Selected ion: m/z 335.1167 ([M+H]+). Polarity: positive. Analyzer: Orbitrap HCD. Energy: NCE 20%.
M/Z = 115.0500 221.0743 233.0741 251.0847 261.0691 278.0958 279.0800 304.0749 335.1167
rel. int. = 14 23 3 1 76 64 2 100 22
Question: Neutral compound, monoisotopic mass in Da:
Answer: 334.1100
Question: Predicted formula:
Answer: C15H18N4O3S
Question: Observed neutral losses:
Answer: CH5N (methylamine) to 304.0749
Question: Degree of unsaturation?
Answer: 9
Question: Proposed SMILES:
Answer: CNC(=O)NC(=O)Cn1cnc2sc3c(c2c1=O)CCCCC3
Question: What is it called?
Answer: N-methyl-N'-[(4-oxo-6,7,8,9-tetrahydro-4H-cyclohepta[4,5]thieno[2,3-d]pyrimidin-3(5H)-yl)acetyl]urea
